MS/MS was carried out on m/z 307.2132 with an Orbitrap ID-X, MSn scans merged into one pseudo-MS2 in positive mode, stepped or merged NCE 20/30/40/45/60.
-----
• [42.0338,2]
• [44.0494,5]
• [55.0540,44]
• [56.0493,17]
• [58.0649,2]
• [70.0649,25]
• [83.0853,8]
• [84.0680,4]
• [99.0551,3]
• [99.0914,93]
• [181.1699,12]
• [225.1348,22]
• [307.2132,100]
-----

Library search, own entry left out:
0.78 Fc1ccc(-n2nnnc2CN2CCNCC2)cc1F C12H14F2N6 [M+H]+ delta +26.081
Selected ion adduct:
[M+H]+
Top-ranked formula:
C16H26N4O2
Q: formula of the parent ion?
C16H27N4O2+
Which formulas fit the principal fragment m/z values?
225.1348 C10H17N4O2+, 99.0914 C5H11N2+, 70.0649 C4H8N+, 56.0493 C3H6N+, 55.0540 C4H7+
Tentative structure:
Cc1cc(NC(=O)CN2CCN(CC3(C)CCC3)CC2)no1
